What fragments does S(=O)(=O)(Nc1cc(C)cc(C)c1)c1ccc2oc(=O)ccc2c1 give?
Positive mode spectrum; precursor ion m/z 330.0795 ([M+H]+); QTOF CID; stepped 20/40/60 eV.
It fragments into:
(77.039,2%) [C6H5+];(89.039,8%) [C7H5+];(90.047,9%) [C7H6+];(102.047,6%) [C8H6+];(106.066,12%) [C7H8N+];(118.042,10%) [C8H6O+];(120.082,12%) [C8H10N+];(121.089,33%) [C8H11N+];(146.037,75%) [C9H6O2+];(330.080,100%) [C17H16NO4S+]
